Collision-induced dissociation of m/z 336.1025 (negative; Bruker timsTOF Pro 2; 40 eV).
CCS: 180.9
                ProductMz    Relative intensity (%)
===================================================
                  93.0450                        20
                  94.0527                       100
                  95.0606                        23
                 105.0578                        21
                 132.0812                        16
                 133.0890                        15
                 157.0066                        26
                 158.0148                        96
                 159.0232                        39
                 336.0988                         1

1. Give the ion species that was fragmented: [M-H]-
2. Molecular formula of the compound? C15H19N3O4S
3. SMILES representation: Cc1c(S(=O)(=O)N(C)c2cccc(CCC(=O)O)c2)cnn1C
